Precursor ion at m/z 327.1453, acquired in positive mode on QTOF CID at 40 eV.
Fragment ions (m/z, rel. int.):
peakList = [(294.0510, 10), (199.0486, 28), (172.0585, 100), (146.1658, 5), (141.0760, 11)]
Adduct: [M+H]+
Formula: C17H18N4O3
Rdbe: 11
Smiles: CC1NC(=O)CCC1NC(=O)c1cccc(Oc2cnccn2)c1
Name: N-(2-methyl-6-oxopiperidin-3-yl)-3-(pyrazin-2-yloxy)benzamide
